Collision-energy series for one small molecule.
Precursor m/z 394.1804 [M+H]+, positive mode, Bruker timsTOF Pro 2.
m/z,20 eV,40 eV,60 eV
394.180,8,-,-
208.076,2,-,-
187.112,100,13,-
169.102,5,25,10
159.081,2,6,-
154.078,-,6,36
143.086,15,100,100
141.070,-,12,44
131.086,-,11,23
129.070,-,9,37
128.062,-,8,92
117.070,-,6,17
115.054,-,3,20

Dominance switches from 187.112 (C13H15O+) to 143.086 (C11H11+) across the collision energy range.
Q: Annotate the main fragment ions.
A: 187.112 C13H15O+, 169.102 C13H13+, 154.078 C12H10+, 143.086 C11H11+, 141.070 C11H9+, 131.086 C10H11+, 129.070 C10H9+, 128.062 C10H8+
Q: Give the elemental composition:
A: C19H27N3O4S
Q: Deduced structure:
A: NS(=O)(=O)N1CCC(C(=O)NC2c3ccccc3CC23CCOCC3)CC1
